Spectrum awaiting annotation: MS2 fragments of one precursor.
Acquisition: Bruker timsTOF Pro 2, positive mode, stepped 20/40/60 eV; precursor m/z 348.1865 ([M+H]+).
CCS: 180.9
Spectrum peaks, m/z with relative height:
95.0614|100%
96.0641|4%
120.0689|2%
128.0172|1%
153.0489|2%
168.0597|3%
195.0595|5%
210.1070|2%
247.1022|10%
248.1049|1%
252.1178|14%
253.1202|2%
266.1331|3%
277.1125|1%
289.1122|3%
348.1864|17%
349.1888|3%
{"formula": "C17H25N5OS", "smiles": "CC(=O)N(c1nc(CN(Cc2cnn(C)c2)C(C)C)cs1)C1CC1"}
